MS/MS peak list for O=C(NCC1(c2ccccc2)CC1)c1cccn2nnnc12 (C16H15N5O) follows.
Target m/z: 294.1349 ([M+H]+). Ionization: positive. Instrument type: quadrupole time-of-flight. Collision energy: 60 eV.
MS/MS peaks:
MAJOR: 93.045, 91.055, 77.039
MODERATE: 205.075, 115.056, 103.054, 66.034, 117.057, 103.030, 121.039, 116.061, 128.063
CCS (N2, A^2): 167.3
